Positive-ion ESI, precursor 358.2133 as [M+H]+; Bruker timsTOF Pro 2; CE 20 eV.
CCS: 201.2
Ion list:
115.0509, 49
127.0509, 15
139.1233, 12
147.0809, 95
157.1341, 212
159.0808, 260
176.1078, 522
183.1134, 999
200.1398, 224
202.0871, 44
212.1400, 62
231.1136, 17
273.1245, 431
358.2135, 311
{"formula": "C20H27N3O3", "groups": "amide, phenol, urea, benzene ring", "smiles": "O=C(CCNC(=O)N1CC=C(c2ccc(O)cc2)CC1)NC1CCCC1"}
